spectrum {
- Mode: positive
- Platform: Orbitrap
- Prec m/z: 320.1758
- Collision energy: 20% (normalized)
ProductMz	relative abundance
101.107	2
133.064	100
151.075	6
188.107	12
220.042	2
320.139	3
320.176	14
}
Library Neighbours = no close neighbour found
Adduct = [M+H]+
Candidate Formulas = C20H21N3O (+0.2 ppm), C12H22F5N3O (+0.7 ppm), C15H21F4N3 (+4.3 ppm), C9H24ClF2N7O (-4.3 ppm); 11 CHNOPSFCl formulas within 5 ppm
Formula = C20H21N3O
Smiles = Cc1nc2ccccc2n1C1CN(Cc2ccc3c(c2)CCO3)C1
